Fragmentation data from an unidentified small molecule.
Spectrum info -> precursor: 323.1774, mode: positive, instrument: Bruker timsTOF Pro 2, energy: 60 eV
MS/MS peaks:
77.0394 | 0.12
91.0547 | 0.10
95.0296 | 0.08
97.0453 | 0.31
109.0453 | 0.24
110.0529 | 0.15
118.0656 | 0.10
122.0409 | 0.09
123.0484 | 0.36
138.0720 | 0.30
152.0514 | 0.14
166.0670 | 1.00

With [M+H]+ as the ion type, we get M = 323.1774 - 1.0073 = 322.1701.
Only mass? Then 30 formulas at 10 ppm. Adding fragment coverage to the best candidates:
C17H23FN2O3 +2.6 ppm, 96%
C15H25F3N2S +3.3 ppm, 52%
C15H20F2N6 -5.1 ppm, 58%
C11H24FN6O2P +5.8 ppm, 58%
C10H20F2N8O2 +7.4 ppm, 52%
best_formula=C17H23FN2O3 ppm_error=+2.6 rdbe=7
Explained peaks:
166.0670 C9H9FNO+, loss of C8H15NO2
152.0514 C8H7FNO+, loss of C9H17NO2
138.0720 C8H9FN+, loss of C9H15NO3
123.0484 C7H6FN+, loss of C10H18NO3
109.0453 C7H6F+, loss of C10H18N2O3; fluorobenzyl
97.0453 C6H6F+, loss of C11H18N2O3
91.0547 C7H7+, loss of C10H17FN2O3
Spectrum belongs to 2-{1-[4-(dimethylamino)-2-fluorobenzamido]cyclohexyl}acetic acid (C17H23FN2O3); structure given as Fc1cc(N(C)C)ccc1C(=O)NC1(CC(=O)O)CCCCC1.
